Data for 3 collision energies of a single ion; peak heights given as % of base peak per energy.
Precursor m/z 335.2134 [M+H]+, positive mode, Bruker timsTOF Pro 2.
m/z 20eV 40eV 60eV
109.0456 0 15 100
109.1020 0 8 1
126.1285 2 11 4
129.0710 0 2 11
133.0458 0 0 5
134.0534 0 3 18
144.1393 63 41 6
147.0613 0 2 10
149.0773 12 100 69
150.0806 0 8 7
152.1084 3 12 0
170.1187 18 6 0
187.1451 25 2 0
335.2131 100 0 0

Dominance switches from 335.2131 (C19H28FN2O2+) to 109.0456 (C7H6F+) across the collision energy range.
1. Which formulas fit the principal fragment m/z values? 187.1451 C9H19N2O2+; 170.1187 C9H16NO2+; 149.0773 C10H10F+; 147.0613 C10H8F+; 144.1393 C8H18NO+; 134.0534 C9H7F+; 126.1285 C8H16N+; 109.0456 C7H6F+
2. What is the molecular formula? C19H27FN2O2
3. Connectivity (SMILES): O=C(NC1CCCc2ccc(F)cc21)N1CCCC(CCO)CC1
